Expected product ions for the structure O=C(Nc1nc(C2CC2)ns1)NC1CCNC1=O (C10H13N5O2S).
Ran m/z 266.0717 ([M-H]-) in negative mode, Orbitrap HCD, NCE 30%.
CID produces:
ms2 = {41.014: (0.06, "CHN2-"), 41.998: (0.02, "CNO-"), 125.035: (0.07, "C5H5N2O2-"), 140.028: (1.00, "C5H6N3S-")}
